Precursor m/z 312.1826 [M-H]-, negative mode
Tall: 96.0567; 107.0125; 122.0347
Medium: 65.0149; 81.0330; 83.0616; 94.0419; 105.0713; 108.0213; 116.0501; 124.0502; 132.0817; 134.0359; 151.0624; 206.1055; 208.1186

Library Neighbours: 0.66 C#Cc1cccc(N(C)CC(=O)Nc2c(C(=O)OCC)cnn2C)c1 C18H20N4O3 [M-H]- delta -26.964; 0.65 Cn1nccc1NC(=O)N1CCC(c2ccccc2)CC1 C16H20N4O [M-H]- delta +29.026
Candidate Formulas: C13H28FNO6 (-0.6 ppm), C17H23N5O (-1.2 ppm), C9H25ClFN9 (-2.1 ppm), C10H28N5O4P (+6.3 ppm), C11H25F2N5O3 (-8.5 ppm); 16 CHNOPSFCl formulas within 10 ppm
Formula: C17H23N5O
Groups: tertiary amine, urea, benzene ring, piperazine, pyrazole
Smiles: Cc1ccccc1CN1CCN(C(=O)Nc2ccnn2C)CC1
Instrument: Bruker timsTOF Pro 2
Collision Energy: 60 eV
Ccs: 186.1
